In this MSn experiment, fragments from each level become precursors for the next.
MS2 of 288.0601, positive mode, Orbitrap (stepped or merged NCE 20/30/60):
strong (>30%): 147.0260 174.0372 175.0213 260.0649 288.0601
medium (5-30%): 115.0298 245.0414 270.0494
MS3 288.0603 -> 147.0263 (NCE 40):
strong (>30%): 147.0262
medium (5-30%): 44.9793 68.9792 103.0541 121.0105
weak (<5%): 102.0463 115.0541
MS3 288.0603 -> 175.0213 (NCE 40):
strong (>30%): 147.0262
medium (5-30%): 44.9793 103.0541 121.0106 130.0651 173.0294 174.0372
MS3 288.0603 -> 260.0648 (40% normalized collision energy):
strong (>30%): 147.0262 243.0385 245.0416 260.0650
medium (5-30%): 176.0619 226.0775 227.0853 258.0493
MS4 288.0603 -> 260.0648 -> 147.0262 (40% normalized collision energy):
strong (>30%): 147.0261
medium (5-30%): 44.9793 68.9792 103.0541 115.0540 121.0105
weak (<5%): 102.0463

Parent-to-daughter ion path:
C14H11FN3OS+ -(C5H4FN3O)-> C9H7S+
C14H11FN3OS+ -(C4H4FN3)-> C10H7OS+
C14H11FN3OS+ -(CO)-> C13H11FN3S+ -(C4H4FN3)-> C9H7S+
Q: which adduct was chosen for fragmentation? [M+H-H2O]+
Composition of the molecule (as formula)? C14H12FN3O2S
Assigned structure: OC(CNc1ncc(F)cn1)(c1ccoc1)c1cccs1
